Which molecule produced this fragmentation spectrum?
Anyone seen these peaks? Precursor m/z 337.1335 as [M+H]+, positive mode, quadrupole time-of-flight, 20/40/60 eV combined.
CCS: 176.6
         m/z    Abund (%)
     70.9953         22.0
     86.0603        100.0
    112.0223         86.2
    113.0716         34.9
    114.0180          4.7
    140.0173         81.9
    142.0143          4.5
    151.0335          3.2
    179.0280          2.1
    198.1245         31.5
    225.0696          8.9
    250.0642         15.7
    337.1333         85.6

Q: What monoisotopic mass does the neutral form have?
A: 336.1256
Q: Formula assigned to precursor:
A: C15H21N4O3S+
Q: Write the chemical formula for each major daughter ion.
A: 140.0173 C6H6NOS+; 112.0223 C5H6NS+; 86.0603 C4H8NO+
Q: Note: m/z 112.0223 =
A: C5H6NS+
Q: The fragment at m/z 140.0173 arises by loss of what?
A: C9H15N3O2
Q: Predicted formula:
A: C15H20N4O3S
Q: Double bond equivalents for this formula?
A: 8
Q: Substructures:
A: amide; morpholine; thiazole
Q: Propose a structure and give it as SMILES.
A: c1(CC(=O)N2CCOCC2c2nnc(C(C)C)o2)csc(C)n1
Q: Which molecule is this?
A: 2-(2-methyl-1,3-thiazol-4-yl)-1-{3-[5-(propan-2-yl)-1,3,4-oxadiazol-2-yl]morpholin-4-yl}ethan-1-one
